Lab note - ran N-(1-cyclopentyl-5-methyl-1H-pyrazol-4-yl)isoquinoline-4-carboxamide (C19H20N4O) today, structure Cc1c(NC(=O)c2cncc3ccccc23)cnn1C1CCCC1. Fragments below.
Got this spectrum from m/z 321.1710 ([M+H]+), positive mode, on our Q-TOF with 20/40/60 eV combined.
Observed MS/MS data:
strong (>30%): 321.1712 [C19H21N4O+] 253.1085 [C14H13N4O+] 128.0499 [C9H6N+] 156.0449 [C10H6NO+] 129.0569 [C9H7N+]
medium (5-30%): 130.0648 [C9H8N+]
weak (<5%): 124.0508 [C5H6N3O+] 101.0386 103.0544 235.0982 [C14H11N4+] 77.0385 [C6H5+] 102.0462
CCS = 185.8
